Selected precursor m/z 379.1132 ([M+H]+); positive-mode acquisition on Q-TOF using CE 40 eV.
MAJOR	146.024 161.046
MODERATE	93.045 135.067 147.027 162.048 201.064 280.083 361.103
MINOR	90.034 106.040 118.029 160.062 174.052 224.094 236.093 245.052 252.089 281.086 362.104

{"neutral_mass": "378.1052", "formula": "C16H13F3N6O2", "precursor_ion": "C16H14F3N6O2+", "name": "7-methyl-N-{3-[(2,2,2-trifluoroethyl)carbamoyl]phenyl}-[1,2,4]triazolo[1,5-a]pyrimidine-2-carboxamide", "smiles": "Cc1ccnc2nc(C(=O)Nc3cccc(C(=O)NCC(F)(F)F)c3)nn12"}
